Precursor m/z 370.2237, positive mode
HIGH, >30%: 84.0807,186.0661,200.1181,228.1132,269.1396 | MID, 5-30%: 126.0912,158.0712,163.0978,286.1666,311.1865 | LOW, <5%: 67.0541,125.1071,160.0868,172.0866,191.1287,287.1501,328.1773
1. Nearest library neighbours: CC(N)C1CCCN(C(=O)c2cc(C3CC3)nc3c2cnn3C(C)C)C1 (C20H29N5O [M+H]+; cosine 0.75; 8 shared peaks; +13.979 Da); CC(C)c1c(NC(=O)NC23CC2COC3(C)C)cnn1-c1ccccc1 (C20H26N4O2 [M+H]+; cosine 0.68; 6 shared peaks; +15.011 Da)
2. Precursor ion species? [M+H]+
3. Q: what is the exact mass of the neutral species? 369.2165
4. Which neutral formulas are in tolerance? C20H27N5O2 (-0.1 ppm), C16H32FNO7 (+0.4 ppm), C15H30F3N5S (-2.6 ppm); 16 CHNOPSFCl formulas within 5 ppm
5. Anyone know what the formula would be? C20H27N5O2
6. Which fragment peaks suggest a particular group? 84.0807 = tetrahydropyridinium (piperidine type)
7. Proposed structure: CC(=O)NC1CCCN(C(=O)c2cc(C3CC3)nc3c2cnn3C(C)C)C1
8. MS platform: Orbitrap ID-X
9. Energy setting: NCE 45%
